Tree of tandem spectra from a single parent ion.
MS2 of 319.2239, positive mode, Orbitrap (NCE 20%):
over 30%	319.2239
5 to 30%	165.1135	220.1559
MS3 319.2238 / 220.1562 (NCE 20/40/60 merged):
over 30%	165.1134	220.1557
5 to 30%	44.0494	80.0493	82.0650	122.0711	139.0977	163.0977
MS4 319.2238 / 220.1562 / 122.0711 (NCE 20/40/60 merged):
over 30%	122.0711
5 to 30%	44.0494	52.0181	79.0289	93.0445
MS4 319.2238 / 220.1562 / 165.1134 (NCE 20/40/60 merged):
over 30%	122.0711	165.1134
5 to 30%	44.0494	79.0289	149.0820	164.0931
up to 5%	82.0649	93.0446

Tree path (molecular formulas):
C16H27N6O+, minus C5H9NO gives C11H18N5+, minus C5H10N2 gives C6H8N3+
C16H27N6O+, minus C5H9NO gives C11H18N5+, minus C3H5N gives C8H13N4+
adduct	[M+H]+
formula	C16H26N6O
smiles	CN(C)c1ccc(N2CCN(CC(=O)N3CCCC3)CC2)nn1
name	2-{4-[6-(dimethylamino)pyridazin-3-yl]piperazin-1-yl}-1-(pyrrolidin-1-yl)ethan-1-one
